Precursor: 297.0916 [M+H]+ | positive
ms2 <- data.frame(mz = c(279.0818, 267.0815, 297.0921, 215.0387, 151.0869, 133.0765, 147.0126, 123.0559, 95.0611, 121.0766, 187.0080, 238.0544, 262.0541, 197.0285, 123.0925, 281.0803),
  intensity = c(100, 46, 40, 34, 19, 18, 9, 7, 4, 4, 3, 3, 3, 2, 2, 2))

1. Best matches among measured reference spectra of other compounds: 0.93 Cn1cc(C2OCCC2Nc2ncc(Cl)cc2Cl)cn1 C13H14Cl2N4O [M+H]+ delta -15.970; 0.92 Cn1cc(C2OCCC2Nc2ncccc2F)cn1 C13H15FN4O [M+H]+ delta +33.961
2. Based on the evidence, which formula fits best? C13H14ClFN4O
3. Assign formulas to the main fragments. 279.0818 C13H13ClFN4+, 267.0815 C12H13ClFN4+, 215.0387 C9H9ClFN2O+
4. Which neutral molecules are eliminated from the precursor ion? H2O (water) to 279.0818, CH2O (formaldehyde) to 267.0815
5. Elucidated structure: Cn1cc(C2OCCC2Nc2ncc(Cl)cc2F)cn1
6. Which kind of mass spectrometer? Bruker timsTOF Pro 2
7. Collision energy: 20 eV
8. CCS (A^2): 167.6
